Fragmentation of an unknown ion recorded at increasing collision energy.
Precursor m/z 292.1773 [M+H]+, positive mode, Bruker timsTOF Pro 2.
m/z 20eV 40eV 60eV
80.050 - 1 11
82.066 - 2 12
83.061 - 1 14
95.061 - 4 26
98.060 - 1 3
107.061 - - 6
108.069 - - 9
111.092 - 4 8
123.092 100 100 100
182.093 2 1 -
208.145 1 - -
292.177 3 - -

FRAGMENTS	123.092 C7H11N2+, 95.061 C5H7N2+, 83.061 C4H7N2+, 82.066 C5H8N+, 80.050 C5H6N+
FORMULA	C14H21N5O2
SMILES	CCc1nn(C)cc1CN1CCOCC1c1nc(C)no1
